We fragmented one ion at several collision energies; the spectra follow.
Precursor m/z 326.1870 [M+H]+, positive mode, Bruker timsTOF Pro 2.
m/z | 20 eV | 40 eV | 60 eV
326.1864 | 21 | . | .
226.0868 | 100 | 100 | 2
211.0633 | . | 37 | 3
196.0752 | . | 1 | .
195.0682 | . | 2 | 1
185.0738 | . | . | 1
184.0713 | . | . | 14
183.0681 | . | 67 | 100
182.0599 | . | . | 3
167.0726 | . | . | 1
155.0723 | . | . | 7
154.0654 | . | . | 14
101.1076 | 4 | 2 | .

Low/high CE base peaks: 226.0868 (C14H12NO2+) / 183.0681 (C12H9NO+).
Q: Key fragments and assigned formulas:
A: 226.0868 C14H12NO2+, 211.0633 C13H9NO2+, 183.0681 C12H9NO+, 154.0654 C11H8N+
Q: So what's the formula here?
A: C19H23N3O2
Q: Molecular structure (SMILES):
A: c1ccc(C(=O)N(C)C2CCNC2)c(Nc2ccc(OC)cc2)c1
